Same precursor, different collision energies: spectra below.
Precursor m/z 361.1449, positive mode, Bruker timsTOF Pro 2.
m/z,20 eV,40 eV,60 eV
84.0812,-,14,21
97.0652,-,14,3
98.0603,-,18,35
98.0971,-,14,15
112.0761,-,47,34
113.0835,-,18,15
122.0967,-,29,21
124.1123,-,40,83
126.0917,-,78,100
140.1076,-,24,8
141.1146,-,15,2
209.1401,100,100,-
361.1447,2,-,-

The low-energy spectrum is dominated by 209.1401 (C10H17N4O+), the high-energy spectrum by 126.0917 (C7H12NO+).
- Ion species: [M+H]+
- Deduce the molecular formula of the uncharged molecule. C16H20N6O2S
- Name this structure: 1-{1-[3-(thiophen-2-yl)-1,2,4-oxadiazol-5-yl]ethyl}-3-[(1H-1,2,3-triazol-1-yl)methyl]piperidin-3-ol
- Translate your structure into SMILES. CC(c1nc(-c2cccs2)no1)N1CCCC(O)(Cn2ccnn2)C1
